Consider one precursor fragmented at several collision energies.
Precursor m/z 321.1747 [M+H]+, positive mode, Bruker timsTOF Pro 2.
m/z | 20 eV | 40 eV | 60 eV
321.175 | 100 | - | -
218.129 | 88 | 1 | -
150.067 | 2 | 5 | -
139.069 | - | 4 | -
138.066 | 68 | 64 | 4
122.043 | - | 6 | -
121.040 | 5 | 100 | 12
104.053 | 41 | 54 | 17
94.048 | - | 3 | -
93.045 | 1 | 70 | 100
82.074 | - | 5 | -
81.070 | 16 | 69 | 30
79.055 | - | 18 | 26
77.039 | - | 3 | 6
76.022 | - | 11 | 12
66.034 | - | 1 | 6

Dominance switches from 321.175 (C16H25N4OS+) to 93.045 (C5H5N2+) across the collision energy range.
Major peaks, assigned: 218.129 C12H16N3O+, 138.066 C6H8N3O+, 121.040 C6H5N2O+, 104.053 C4H10NS+, 93.045 C5H5N2+, 81.070 C6H9+, 79.055 C6H7+, 76.022 C2H6NS+. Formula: C16H24N4OS. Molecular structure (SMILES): Cc1cnc(C(=O)NCC2(N3CCSCC3)CCCC2)cn1.
